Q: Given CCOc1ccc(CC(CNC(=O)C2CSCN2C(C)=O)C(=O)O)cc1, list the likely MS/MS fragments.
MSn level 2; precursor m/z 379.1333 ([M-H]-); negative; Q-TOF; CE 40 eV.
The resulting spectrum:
127.051 (100%) C5H7N2O2-; 222.114 (23%) C12H16NO3-; 102.002 (11%) C3H4NOS-; 84.045 (8%) C4H6NO-; 85.041 (6%) C3H5N2O-; 205.087 (5%) C12H13O3-; 193.088 (5%) C11H13O3-; 131.028 (5%) C4H7N2OS-; 139.052 (4%) C6H7N2O2-; 173.040 (4%); 161.096 (4%) C11H13O-; 291.135 (3%) C15H19N2O4-; 333.145 (3%) C17H21N2O5-; 68.014 (2%) C3H2NO-
